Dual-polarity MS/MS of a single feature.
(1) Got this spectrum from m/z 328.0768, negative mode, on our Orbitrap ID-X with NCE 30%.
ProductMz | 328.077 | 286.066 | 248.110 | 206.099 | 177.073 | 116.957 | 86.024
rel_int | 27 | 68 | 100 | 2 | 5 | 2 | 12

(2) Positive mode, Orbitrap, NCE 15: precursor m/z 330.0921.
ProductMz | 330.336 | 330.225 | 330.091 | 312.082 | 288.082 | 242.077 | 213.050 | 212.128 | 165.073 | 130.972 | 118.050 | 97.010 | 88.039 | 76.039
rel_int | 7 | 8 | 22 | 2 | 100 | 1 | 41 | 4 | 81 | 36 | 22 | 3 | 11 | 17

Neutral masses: 329.0841 from 328.0768 as [M-H]-; 329.0848 from 330.0921 as [M+H]+.
Which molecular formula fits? C15H20ClNO3S
Exercise: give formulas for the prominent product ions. from the [M-H]- precursor, 286.066 C13H17ClNO2S-, 248.110 C14H18NOS-, 177.073 C11H13S-, 86.024 C3H4NO2-
What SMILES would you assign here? CC(=O)N(CC(=O)O)CC1(c2ccc(Cl)s2)CCCCC1
